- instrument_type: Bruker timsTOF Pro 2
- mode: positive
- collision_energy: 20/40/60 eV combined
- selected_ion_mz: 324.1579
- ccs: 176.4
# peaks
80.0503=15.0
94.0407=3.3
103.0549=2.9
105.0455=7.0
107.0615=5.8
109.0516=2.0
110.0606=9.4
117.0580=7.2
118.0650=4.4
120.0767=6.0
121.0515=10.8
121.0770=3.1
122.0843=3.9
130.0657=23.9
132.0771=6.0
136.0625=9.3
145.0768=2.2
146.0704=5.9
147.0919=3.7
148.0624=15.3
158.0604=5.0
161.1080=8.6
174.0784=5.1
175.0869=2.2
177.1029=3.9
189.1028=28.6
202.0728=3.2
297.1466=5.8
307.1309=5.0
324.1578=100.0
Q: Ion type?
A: [M+H]+
Q: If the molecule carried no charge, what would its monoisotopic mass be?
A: 323.1495
Q: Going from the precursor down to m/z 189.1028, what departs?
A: C5H5N5
Q: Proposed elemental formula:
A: C16H17N7O
Q: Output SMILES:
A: CN1C(=O)CC(CNc2nccn3cnnc23)C1c1ccncc1
